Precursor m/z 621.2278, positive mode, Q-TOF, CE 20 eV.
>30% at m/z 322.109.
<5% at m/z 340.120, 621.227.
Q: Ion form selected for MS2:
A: [2M+Na]+
Q: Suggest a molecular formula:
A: C14H21NO4S
Q: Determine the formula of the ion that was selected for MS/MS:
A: C28H42N2NaO8S2+
